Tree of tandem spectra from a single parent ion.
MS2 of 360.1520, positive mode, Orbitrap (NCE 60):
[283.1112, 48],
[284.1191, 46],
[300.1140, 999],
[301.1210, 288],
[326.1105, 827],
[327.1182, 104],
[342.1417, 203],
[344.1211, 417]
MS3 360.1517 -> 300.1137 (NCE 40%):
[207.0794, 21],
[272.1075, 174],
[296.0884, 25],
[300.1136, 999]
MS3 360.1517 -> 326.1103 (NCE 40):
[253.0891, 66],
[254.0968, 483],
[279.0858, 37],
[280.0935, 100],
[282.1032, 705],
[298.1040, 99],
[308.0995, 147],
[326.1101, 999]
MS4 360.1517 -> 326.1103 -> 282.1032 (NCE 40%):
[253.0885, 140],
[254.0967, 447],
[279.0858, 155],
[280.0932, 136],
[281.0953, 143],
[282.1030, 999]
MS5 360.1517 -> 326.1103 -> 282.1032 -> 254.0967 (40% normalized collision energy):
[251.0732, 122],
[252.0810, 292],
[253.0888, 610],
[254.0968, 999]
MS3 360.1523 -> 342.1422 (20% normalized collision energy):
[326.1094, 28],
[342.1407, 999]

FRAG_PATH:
C20H19BN3O3+ -(CH5BO2)-> C19H14N3O+
C20H19BN3O3+ -(CH6O)-> C19H13BN3O2+ -(BHO2)-> C19H12N3+ -(N2)-> C19H12N+
C20H19BN3O3+ -(H2O)-> C20H17BN3O2+
Identify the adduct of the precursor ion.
[M+H]+
Formula:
C20H18BN3O3
Translate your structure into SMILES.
COc1c(B(O)O)cccc1-c1nc2ccc3[nH]ncc3c2c2c1CCC2
